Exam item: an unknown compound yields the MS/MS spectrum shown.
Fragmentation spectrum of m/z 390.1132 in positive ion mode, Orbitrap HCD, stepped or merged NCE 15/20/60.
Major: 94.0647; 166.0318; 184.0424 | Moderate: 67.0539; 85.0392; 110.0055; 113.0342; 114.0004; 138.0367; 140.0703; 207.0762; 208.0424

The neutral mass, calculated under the [M+H]+ assumption, is 390.1132 - 1.0073 = 389.1059 Da.
5 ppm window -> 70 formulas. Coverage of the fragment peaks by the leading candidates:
C15H20FN3O6S +0.6 ppm, 100%
C11H19N9O3S2 +1.8 ppm, 100%
C16H16FN7O2S -2.8 ppm, 93%
C18H19N3O5S +3.6 ppm, 100%
Fragments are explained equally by C18H19N3O5S and C11H19N9O3S2; identified formula C18H19N3O5S (+3.6 ppm, RDBE 11).
Breaking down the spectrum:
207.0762 C10H11N2O3+, loss of C8H9NO2S
184.0424 C8H10NO2S+, loss of C10H10N2O3
166.0318 C8H8NOS+, loss of C10H12N2O4
114.0004 C4H4NOS+, loss of C14H16N2O4
113.0342 C4H5N2O2+, loss of C14H15NO3S
94.0647 C6H8N+, loss of C12H12N2O5S
85.0392 C3H5N2O+, loss of C15H15NO4S
Substructures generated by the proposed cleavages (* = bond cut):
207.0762 *C(=O)C(*)NC(=O)C(N)c1ccc(O)cc1
184.0424 *C1SCC(C=CC)=C(C(=O)O)N1*
Chemical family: Lactams / Beta lactams
Final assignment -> Cefprozil, C18H19N3O5S, CC=CC1=C(C(=O)O)N2C(=O)C(NC(=O)C(N)c3ccc(O)cc3)C2SC1
